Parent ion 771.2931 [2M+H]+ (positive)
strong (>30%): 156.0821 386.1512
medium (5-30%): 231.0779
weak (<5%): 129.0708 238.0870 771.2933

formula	C23H19N3O3
rdbe	16
smiles	O=C1CN(C(=O)C2CC(=O)N(c3cccc4ccccc34)C2)c2ccccc2N1
instrument	Bruker timsTOF Pro 2
collision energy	stepped 20/40/60 eV
ccs	264.6
